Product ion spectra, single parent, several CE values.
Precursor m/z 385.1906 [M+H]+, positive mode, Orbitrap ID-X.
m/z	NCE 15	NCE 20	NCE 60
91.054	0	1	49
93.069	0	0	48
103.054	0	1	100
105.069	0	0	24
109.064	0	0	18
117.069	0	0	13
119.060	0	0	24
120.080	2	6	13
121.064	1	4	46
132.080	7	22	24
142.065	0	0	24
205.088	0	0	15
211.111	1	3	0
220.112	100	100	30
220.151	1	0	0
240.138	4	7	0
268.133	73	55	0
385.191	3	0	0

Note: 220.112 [C16H14N+] is the top peak at low CE, replaced by 103.054 [C8H7+] once the energy is high.
Which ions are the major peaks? 268.133 C17H18NO2+; 220.112 C16H14N+; 205.088 C15H11N+; 142.065 C10H8N+; 132.080 C9H10N+; 121.064 C8H9O+; 120.080 C8H10N+; 109.064 C7H9O+. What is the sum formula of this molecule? C25H24N2O2. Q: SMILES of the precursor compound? Cc1ccc(OCC(=O)NCC(c2ccccc2)c2c[nH]c3ccccc23)cc1.
